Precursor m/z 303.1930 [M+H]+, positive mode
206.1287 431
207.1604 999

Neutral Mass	302.1855
Formula	C15H22N6O
Smiles	Cc1nnc(CN2CCC(COc3ncccn3)CC2)n1C
Instrument	Orbitrap ID-X
Collision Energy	NCE 20
